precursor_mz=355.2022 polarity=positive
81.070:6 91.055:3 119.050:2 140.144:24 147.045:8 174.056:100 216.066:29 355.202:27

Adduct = [M+H]+
Candidate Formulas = C12H28FN6O3P (+1.3 ppm), C21H26N2O3 (+1.6 ppm), C13H27FN4O6 (+9.8 ppm); 46 CHNOPSFCl formulas within 10 ppm
Formula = C21H26N2O3
Fragments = 216.066 C12H10NO3+, 174.056 C10H8NO2+, 147.045 C9H7O2+, 140.144 C9H18N+, 81.070 C6H9+
Groups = amide; imide; benzene ring; piperidine
Smiles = c1cc(C)cc2c1C(=O)N(CCC(=O)N1CCCC3CCCCC31)C2=O
Name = 2-[3-(decahydroquinolin-1-yl)-3-oxopropyl]-5-methyl-2,3-dihydro-1H-isoindole-1,3-dione
Instrument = Bruker timsTOF Pro 2
Collision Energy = 20/40/60 eV combined
Ccs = 189.7
